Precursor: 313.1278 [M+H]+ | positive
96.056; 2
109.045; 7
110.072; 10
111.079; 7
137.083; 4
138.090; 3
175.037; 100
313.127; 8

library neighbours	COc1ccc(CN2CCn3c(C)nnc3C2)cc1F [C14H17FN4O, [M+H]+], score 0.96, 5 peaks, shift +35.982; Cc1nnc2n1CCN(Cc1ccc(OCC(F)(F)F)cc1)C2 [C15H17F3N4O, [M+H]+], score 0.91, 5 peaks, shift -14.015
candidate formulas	C14H15F3N4O (+2.3 ppm), C12H21FO8 (-4.9 ppm), C16H16N4O3 (-5.5 ppm); 42 CHNOPSFCl formulas within 10 ppm
formula	C14H15F3N4O
fragments	175.037 C8H6F3O+; 137.083 C6H9N4+; 110.072 C5H8N3+
rdbe	8
smiles	Cc1nnc2n1CCN(Cc1ccc(OC(F)(F)F)cc1)C2
instrument	Bruker timsTOF Pro 2
collision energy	40 eV
ccs	172.4
